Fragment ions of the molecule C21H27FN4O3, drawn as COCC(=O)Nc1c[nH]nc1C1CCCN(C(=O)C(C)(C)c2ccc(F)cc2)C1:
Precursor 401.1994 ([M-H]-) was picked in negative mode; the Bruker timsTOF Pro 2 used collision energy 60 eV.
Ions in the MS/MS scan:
peak_mz | relative abundance
95.0283 | 0.02
105.0469 | 0.05
108.0203 | 0.19
121.0265 | 0.03
131.0611 | 0.06
133.0642 | 0.02
163.0626 | 0.06
191.0936 | 1.00
208.1082 | 0.05
220.1108 | 0.02
CCS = 192.5
